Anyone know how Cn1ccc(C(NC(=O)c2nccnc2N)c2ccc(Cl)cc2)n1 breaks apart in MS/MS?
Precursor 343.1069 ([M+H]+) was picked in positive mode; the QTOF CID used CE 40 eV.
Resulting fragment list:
143.074 8.9; 155.061 10.5; 164.026 14.1
169.076 11.8; 170.084 57.4; 178.042 8.3
205.053 100.0
Collision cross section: 190.5
